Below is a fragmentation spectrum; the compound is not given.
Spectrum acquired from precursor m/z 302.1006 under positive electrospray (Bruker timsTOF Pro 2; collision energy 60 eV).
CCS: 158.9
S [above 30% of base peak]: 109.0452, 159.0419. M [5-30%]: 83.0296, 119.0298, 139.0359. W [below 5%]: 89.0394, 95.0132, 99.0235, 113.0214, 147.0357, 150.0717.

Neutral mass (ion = [M+H]+): 302.1006 - 1.0073 = 301.0933 Da.
Note: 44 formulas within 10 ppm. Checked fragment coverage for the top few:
C14H14F3NO3 +2.5 ppm, 99%
C10H13F2N7S +4.0 ppm, 98%
C12H11F4N5 -5.8 ppm, 98%
C8H15F3N5O2P +5.9 ppm, 95%
C14H14F3NO3 explains m/z 95.0132 as C5H3O2+, a fragment for which C12H11F4N5 has no subformula.
Going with C14H14F3NO3 here - most fragments fit it, +2.5 ppm off, RDBE 7.
Fragment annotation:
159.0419 C8H6F3+, loss of C6H9NO3
139.0359 C8H5F2+, loss of C6H10FNO3
109.0452 C7H6F+, loss of C7H9F2NO3
Taken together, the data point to CN(Cc1ccccc1C(F)(F)F)C(=O)C1(C(=O)O)CC1 (C14H14F3NO3).
